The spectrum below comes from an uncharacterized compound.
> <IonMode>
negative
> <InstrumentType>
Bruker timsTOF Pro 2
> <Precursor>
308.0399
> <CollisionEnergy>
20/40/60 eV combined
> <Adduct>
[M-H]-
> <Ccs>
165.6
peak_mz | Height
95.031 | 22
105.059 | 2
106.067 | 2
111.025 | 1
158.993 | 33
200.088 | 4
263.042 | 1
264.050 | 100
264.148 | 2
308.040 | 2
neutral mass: 309.0471
neutral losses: CO2 (carbon dioxide) to 264.050
formula: C14H12FNO4S
groups: carboxylic acid; aniline nitrogen; sulfonamide; benzene ring; aryl fluoride
smiles: O=C(O)Cc1cccc(NS(=O)(=O)c2ccc(F)cc2)c1
